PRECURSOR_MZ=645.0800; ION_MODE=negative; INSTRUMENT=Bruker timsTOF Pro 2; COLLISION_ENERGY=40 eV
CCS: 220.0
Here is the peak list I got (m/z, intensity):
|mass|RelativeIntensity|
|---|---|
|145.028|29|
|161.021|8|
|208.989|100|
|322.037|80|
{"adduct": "[2M-H]-", "formula": "C12H12F3NO4S", "smiles": "O=C(O)C1CCCN1S(=O)(=O)c1ccccc1C(F)(F)F"}
